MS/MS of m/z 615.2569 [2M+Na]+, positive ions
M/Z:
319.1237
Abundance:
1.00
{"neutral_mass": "296.1336", "formula": "C15H18F2N2O2", "rdbe": "7", "instrument": "Bruker timsTOF Pro 2", "collision_energy": "stepped 20/40/60 eV", "ccs": "241.6"}
